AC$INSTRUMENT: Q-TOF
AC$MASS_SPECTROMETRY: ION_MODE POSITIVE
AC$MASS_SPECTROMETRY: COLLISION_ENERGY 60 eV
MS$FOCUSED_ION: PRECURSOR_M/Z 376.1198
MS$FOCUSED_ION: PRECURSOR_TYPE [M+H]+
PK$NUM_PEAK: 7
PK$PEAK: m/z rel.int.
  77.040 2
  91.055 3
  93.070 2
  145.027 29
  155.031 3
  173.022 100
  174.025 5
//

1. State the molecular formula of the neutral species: C17H20F3NO3S
2. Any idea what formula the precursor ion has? C17H21F3NO3S+
3. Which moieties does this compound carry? amide, sulfone, benzene ring, piperidine, aryl fluoride
4. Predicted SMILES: O=C(c1cccc(C(F)F)c1F)N1CCC2(CC1)CCS(=O)(=O)CC2
